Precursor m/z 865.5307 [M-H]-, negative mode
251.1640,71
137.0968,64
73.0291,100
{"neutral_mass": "866.5392", "formula": "C47H78O14", "fragments": "251.1640 C15H23O3-, 137.0968 C9H13O-, 73.0291 C3H5O2-", "np_class": "Polyketides / Polyethers / Polyether ionophores", "smiles": "COC1CCC(OC2CC(C3(C)CCC4(CC(O)C(C)C(C(C)C=C(C)C(=O)C(C)CC(C)C(=O)O)O4)O3)OC3(OC(C4OC(O)(CO)C(C)CC4C)CC3C)C2C)OC1C", "name": "Dianemycin", "instrument": "Orbitrap ID-X", "collision_energy": "NCE 45%"}
